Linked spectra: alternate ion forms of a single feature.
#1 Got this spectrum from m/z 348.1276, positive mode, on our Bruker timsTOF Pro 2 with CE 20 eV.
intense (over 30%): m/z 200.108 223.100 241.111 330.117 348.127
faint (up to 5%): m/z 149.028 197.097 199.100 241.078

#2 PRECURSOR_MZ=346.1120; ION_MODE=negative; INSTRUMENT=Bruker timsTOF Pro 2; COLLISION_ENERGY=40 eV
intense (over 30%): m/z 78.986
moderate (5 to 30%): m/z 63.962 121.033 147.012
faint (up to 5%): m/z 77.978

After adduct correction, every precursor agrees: 347.1203 from 348.1276 as [M+H]+; 347.1193 from 346.1120 as [M-H]-.
Question: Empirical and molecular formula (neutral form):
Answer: C18H21NO4S
Question: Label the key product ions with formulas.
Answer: from the [M-H]- precursor, 147.012 C5H7O3S-; 121.033 C4H9O2S-; 78.986 CH3O2S-; 77.978 CH2O2S-; 63.962 O2S-
Question: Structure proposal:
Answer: CCCS(=O)(=O)CC(=O)Nc1ccc(Oc2cccc(C)c2)cc1
